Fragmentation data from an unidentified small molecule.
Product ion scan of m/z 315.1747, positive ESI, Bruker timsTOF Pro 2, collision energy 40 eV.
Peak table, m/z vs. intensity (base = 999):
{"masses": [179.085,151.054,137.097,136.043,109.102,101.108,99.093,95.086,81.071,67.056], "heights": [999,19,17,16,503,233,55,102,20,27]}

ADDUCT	[M+H]+
FORMULA	C15H26N2O3S
GROUPS	amide; sulfonamide
SMILES	CS(=O)(=O)N1CCCN(C(=O)CC2CC3CCC2C3)CC1
